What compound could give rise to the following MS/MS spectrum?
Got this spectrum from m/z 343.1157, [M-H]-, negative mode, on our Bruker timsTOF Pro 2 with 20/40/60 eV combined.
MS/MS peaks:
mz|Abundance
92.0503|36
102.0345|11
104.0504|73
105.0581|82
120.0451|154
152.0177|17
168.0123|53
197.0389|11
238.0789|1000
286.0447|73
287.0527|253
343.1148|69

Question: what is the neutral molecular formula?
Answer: C15H24N2O3S2
Question: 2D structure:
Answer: CC(C)(C)S(=O)Cc1cccc(NS(=O)(=O)N2CCCC2)c1
